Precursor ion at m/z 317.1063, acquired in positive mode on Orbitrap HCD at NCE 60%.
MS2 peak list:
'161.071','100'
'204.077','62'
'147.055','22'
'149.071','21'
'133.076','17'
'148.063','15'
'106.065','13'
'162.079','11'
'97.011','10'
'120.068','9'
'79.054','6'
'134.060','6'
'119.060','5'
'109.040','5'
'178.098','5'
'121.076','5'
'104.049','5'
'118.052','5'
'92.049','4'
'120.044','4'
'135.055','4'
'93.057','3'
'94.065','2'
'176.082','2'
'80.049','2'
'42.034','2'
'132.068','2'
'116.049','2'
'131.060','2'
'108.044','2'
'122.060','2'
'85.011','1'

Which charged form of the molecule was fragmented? [M+H]+
Candidate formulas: C11H21FO7S (-0.6 ppm), C15H16N4O2S (-1.2 ppm), C16H22Cl2O2 (-2.1 ppm), C10H19F2N2O5P (-3.0 ppm), C7H15ClF2N8O2 (+5.0 ppm); 28 CHNOPSFCl formulas within 5 ppm
Anyone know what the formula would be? C15H16N4O2S
Annotated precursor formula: C15H17N4O2S+
Q: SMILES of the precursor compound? Cn1nccc1-c1ccc(CNC(=O)NCc2cccs2)o1
